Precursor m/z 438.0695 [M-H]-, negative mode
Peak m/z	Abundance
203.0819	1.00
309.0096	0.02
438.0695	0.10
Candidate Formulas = C19H21NO7S2 (+1.9 ppm), C12H25Cl2FN5O3PS (-2.1 ppm), C19H12F2N7O2P (+2.2 ppm), C22H18ClN3O3S (+2.4 ppm); 149 CHNOPSFCl formulas within 5 ppm
Formula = C22H18ClN3O3S
Fragments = 203.0819 C11H11N2O2-
Instrument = Orbitrap ID-X
Collision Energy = 20% (normalized)
